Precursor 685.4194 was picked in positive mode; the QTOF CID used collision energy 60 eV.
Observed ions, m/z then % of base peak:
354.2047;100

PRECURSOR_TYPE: [2M+Na]+. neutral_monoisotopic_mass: 331.2147. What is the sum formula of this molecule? C20H29NO3. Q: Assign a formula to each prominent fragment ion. 354.2047 C20H29NNaO3+.
